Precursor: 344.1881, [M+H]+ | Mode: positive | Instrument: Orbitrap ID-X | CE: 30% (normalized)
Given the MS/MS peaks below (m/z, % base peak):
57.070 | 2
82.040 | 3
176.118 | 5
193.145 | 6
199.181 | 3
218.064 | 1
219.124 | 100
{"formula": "C18H22FN5O", "smiles": "Cc1ccc(N2CCCC(NC(=O)NCc3cccc(F)c3)C2)nn1", "name": "1-[(3-fluorophenyl)methyl]-3-[1-(6-methylpyridazin-3-yl)piperidin-3-yl]urea"}
